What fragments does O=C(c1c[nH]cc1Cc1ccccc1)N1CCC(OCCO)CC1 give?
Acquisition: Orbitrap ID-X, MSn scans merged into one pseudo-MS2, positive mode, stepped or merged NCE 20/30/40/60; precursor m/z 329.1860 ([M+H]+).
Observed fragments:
Mass	184.0757	166.0651	139.0542	167.0730	146.1175	84.0806	183.0678	128.0620
INTENSITY	100	24	18	15	15	14	12	10
ion	C12H10NO+	C12H8N+	C11H7+	C12H9N+	C7H16NO2+	C5H10N+	C12H9NO+	-
